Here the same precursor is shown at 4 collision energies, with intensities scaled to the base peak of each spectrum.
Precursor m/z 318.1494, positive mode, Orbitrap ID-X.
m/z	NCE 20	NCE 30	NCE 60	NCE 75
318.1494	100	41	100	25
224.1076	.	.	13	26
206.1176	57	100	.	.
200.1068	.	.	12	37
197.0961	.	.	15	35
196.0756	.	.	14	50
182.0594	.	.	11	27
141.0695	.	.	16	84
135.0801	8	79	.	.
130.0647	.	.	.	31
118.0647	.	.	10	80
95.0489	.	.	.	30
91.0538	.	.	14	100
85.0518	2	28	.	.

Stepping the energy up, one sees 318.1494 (C18H21FNO3+) lose its lead to 91.0538 (C7H7+).
{"adduct": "[M+H]+", "fragments": "206.1176 C12H16NO2+; 135.0801 C9H11O+; 130.0647 C9H8N+; 118.0647 C8H8N+; 95.0489 C6H7O+; 91.0538 C7H7+; 85.0518 C4H7NO+", "formula": "C18H20FNO3", "smiles": "Cc1cc(C)cc(OCC(=O)NCCOc2ccc(F)cc2)c1"}
